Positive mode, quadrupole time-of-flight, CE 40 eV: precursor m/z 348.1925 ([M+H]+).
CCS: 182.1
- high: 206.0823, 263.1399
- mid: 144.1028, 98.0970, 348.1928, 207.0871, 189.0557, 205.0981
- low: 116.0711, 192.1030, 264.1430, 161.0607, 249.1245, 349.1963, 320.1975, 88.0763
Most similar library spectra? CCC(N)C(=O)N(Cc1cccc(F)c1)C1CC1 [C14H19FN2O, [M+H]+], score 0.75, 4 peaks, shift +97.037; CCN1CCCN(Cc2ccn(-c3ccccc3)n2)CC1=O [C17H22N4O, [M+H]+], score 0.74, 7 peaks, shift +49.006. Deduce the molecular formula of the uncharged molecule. C18H25N3O4. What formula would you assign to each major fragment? 263.1399 C14H19N2O3+, 206.0823 C11H12NO3+, 98.0970 C6H12N+. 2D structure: CCC1C(=O)NCCCN1C(=O)c1coc2c1C(=O)NCC(C)(C)C2.
